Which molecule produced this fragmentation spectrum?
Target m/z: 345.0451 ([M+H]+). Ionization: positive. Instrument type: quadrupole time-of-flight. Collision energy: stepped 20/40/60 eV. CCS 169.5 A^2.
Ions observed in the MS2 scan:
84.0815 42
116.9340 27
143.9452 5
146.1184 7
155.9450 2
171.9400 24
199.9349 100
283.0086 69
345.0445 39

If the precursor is [M+H]+, then M = 345.0451 - 1.0073 = 344.0378 Da.
Elemental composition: C13H17BrN2O4, +1.9 ppm, RDBE 6.
Consistent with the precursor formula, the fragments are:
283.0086 C11H12BrN2O2+, loss of C2H6O2
199.9349 C6H3BrNO2+, loss of C7H15NO2
171.9400 C5H3BrNO+, loss of C8H15NO3
146.1184 C7H16NO2+, loss of C6H2BrNO2
84.0815 C5H10N+, loss of C8H8BrNO4; tetrahydropyridinium (piperidine type)
Explained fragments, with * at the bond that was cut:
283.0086 *C1CCCN(C(=O)c2c[nH]c(=O)c(Br)c2)C1
199.9349 *C(=O)c1c[nH]c(=O)c(Br)c1
171.9400 *c1c[nH]c(=O)c(Br)c1
146.1184 *N1CCCC(OCCO)C1
This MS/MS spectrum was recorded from [nH]1cc(C(=O)N2CCCC(OCCO)C2)cc(Br)c1=O, which has the formula C13H17BrN2O4.
